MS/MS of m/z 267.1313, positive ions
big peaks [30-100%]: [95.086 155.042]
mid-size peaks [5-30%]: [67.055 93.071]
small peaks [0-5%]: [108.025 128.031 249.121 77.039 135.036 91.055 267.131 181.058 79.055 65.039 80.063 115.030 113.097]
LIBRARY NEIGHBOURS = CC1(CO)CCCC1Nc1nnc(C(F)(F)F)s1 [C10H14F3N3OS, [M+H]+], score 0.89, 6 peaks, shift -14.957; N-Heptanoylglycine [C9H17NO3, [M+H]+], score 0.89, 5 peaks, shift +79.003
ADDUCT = [M+H]+
NEUTRAL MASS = 266.1231
FORMULA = C14H16F2N2O
FRAGMENTS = 155.042 C7H5F2N2+; 95.086 C7H11+; 67.055 C5H7+
SMILES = CC1(CO)CCCC1Nc1c(F)cc(C#N)cc1F
INSTRUMENT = Bruker timsTOF Pro 2
COLLISION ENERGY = 20/40/60 eV combined
CCS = 160.1
